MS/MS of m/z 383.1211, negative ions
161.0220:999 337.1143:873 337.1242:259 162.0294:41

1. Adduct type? [M+HCOO]-
2. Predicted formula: C17H17F3N2O2
3. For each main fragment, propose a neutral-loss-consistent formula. 337.1143 C17H16F3N2O2-, 162.0294 C7H5F3O-, 161.0220 C7H4F3O-
4. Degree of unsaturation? 9
5. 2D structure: CC(Oc1ccccc1C(F)(F)F)C(=O)NC(C)c1cccnc1
6. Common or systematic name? N-[1-(pyridin-3-yl)ethyl]-2-[2-(trifluoromethyl)phenoxy]propanamide
7. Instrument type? Bruker timsTOF Pro 2
8. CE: 20 eV
9. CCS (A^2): 182.4
